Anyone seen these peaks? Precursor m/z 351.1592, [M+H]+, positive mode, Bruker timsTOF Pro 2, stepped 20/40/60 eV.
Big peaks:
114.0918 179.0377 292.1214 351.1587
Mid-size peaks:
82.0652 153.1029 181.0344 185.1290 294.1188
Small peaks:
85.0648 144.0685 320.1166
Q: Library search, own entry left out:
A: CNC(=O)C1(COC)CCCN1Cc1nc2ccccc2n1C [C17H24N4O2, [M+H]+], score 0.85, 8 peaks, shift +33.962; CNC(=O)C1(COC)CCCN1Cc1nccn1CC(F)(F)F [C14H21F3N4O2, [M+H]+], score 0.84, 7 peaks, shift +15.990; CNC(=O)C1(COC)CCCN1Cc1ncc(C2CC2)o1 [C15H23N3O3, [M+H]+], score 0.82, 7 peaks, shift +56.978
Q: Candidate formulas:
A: C17H23ClN4O2 (+2.8 ppm), C9H24F2N6O4S (-8.2 ppm), C14H24ClF5N2 (-8.3 ppm), C14H23FN2O7 (+8.6 ppm), C22H23ClN2 (-8.7 ppm); 67 CHNOPSFCl formulas within 10 ppm
Q: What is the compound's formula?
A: C17H23ClN4O2
Q: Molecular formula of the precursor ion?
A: C17H24ClN4O2+
Q: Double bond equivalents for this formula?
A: 8
Q: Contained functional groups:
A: amide, methoxy, tertiary amine, benzene ring, pyrrolidine, imidazole, aryl chloride
Q: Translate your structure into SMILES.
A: CNC(=O)C1(COC)CCCN1Cc1nc2ccc(Cl)cc2n1C
